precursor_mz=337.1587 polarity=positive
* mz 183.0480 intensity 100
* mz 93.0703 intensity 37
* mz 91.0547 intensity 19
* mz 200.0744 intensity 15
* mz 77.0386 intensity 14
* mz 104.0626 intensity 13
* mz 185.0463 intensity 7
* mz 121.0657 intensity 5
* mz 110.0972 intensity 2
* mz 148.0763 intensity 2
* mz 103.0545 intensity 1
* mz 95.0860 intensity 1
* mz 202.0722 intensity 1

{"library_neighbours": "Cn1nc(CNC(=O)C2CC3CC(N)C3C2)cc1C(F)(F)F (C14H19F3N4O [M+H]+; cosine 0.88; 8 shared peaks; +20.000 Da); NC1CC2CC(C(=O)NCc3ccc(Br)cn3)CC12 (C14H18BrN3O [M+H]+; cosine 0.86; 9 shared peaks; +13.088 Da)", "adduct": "[M+H]+", "formula": "C17H24N2O3S", "groups": "amide; sulfone; primary amine; benzene ring", "smiles": "CS(=O)(=O)c1ccccc1CCNC(=O)C1CC2CC(N)C2C1", "instrument": "Bruker timsTOF Pro 2", "collision_energy": "40 eV", "ccs": "175.3"}
